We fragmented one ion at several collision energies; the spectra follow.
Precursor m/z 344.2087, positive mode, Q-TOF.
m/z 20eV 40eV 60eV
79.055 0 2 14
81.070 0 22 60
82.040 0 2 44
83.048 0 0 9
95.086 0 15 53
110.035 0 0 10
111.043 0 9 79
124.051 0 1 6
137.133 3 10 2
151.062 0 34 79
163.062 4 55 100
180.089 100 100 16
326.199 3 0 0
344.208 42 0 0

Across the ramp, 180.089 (C7H10N5O+) is the base peak at the low end and 163.062 (C7H7N4O+) at the high end.
State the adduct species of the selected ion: [M+H]+. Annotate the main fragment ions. 180.089 C7H10N5O+, 163.062 C7H7N4O+, 151.062 C6H7N4O+, 137.133 C10H17+, 95.086 C7H11+, 81.070 C6H9+, 79.055 C6H7+. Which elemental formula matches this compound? C18H25N5O2. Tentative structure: O=C(NCCc1nnc2c(=O)[nH]ccn12)C1CCC2CCCCC2C1.
